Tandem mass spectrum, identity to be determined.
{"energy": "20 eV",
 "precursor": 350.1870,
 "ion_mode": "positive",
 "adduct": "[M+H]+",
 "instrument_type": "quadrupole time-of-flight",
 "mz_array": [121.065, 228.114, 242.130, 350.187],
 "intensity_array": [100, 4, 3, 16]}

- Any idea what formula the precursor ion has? C21H24N3O2+
- Fragment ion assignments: 228.114 C13H14N3O+; 121.065 C8H9O+
- Which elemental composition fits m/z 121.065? C8H9O+
- Structurally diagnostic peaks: 121.065 = methoxybenzyl
- What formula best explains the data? C21H23N3O2
- Hydrogen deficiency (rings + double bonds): 12
- Elucidated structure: C=CCN(Cc1ccc(OC)cc1)Cc1cc(=O)n2cc(C)ccc2n1
